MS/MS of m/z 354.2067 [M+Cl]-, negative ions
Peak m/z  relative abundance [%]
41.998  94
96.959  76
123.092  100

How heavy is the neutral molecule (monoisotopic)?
319.2372
Candidate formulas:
C17H29N5O (+0.3 ppm), C17H37NS2 (+1.7 ppm), C14H30FN5O2 (-3.3 ppm), C16H33NO5 (+4.5 ppm); 5 CHNOPSFCl formulas within 5 ppm
Proposed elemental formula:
C17H29N5O
What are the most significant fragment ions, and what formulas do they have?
41.998 CNO-
Diagnostic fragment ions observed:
41.998 = cyanate
Best-matching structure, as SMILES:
CC1(C)CC(=NNC(=O)c2cc(C(C)(C)C)[nH]n2)CC(C)(C)N1
Instrument:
Orbitrap ID-X
CE:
NCE 60%
